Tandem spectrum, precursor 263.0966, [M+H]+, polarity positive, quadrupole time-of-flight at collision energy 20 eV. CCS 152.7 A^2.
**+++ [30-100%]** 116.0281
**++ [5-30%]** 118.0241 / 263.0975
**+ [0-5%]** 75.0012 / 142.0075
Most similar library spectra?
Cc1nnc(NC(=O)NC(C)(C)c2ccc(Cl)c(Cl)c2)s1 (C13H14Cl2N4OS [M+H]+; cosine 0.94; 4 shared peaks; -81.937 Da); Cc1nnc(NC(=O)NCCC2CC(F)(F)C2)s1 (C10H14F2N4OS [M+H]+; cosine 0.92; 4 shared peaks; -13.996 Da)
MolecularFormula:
C12H14N4OS
Present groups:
urea; benzene ring
What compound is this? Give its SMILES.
Cc1nnc(NC(=O)NCCc2ccccc2)s1
